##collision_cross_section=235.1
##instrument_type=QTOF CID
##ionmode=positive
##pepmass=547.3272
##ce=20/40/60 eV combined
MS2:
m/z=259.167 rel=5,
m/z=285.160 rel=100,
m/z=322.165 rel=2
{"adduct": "[2M+Na]+", "formula": "C15H22N2O2"}
